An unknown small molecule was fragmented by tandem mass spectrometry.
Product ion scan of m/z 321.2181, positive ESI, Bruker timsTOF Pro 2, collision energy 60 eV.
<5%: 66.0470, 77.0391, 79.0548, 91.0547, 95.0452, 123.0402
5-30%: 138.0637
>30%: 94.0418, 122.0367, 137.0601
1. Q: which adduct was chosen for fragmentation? [M+H]+
2. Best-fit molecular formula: C18H28N2O3
3. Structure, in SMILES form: COc1cc(CNC(=O)CC(C)(C)N)ccc1OC1CCCC1
